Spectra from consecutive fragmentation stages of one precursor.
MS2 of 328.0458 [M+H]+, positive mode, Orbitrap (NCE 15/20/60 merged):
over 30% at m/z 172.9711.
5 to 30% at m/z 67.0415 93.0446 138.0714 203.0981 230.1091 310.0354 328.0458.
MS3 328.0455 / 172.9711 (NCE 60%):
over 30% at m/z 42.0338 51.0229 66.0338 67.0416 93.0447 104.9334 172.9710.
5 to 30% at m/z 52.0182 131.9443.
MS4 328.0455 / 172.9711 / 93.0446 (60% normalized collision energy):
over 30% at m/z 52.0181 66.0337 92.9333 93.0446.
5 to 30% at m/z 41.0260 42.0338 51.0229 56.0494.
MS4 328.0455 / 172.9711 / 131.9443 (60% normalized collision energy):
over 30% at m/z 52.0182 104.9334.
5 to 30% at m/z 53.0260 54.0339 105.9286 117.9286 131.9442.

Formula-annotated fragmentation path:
C13H16BrFN3O+, minus C8H10FNO gives C5H6BrN2+, minus BrH gives C5H5N2+
C13H16BrFN3O+, minus C8H10FNO gives C5H6BrN2+, minus C2H3N gives C3H3BrN+
{"formula": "C13H15BrFN3O", "smiles": "Cn1ncc(Br)c1CNCC(O)c1ccccc1F"}
